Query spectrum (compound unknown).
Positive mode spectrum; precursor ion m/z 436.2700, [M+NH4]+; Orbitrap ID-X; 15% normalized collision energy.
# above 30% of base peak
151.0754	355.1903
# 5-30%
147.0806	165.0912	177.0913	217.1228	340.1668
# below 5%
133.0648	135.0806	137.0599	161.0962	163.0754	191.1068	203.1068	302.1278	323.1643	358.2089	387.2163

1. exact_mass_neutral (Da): 418.2355
2. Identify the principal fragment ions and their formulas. 355.1903 C22H27O4+; 340.1668 C21H24O4+; 217.1228 C14H17O2+; 191.1068 C12H15O2+; 177.0913 C11H13O2+; 165.0912 C10H13O2+; 151.0754 C9H11O2+; 147.0806 C10H11O+
3. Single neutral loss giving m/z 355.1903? C2H11NO2
4. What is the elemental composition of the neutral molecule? C24H34O6
5. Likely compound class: Dibenzylbutane lignans
6. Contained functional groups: methoxy; benzene ring
7. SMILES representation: COCC(Cc1ccc(OC)c(OC)c1)C(COC)Cc1ccc(OC)c(OC)c1
8. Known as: Phyllanthin
